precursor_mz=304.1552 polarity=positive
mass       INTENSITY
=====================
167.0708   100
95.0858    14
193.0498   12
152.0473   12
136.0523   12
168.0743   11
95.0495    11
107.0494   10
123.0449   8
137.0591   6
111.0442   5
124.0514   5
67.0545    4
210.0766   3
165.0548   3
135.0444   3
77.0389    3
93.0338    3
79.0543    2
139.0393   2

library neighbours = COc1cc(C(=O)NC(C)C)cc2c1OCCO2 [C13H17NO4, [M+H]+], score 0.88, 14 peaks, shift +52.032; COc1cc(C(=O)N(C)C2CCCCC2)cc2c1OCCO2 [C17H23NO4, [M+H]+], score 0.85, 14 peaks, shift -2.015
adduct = [M+H]+
candidate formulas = C10H21N7O2S (+0.6 ppm), C17H21NO4 (+2.9 ppm), C15H23F2NOS (+3.6 ppm), C7H20ClF2N9 (-6.3 ppm), C10H18FN7O3 (+7.9 ppm); 23 CHNOPSFCl formulas within 10 ppm
formula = C17H21NO4
fragments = 193.0498 C10H9O4+; 167.0708 C9H11O3+; 95.0858 C7H11+
smiles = COc1cc(C(=O)NC2(C)CC=CCC2)cc2c1OCCO2
instrument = Bruker timsTOF Pro 2
collision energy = 40 eV
ccs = 173.7
